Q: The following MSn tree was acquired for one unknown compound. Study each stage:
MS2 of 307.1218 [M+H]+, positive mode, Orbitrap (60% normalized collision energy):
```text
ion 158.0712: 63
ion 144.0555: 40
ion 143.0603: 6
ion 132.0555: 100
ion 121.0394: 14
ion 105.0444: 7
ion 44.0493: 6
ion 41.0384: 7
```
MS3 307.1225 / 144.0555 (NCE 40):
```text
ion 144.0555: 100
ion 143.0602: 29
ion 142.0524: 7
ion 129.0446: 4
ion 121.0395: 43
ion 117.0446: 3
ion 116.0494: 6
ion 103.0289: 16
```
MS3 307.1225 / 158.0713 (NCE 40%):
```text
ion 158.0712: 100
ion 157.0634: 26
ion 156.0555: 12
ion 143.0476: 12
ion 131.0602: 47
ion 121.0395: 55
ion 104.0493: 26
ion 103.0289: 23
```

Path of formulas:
C14H19N4O2S+, minus C6H13NO2S gives C8H6N3+
C14H19N4O2S+, minus C5H11NO2S gives C9H8N3+
Chemical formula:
C14H18N4O2S
Deduced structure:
CN(CC1CN(c2cccc(C#N)n2)C1)S(=O)(=O)C1CC1
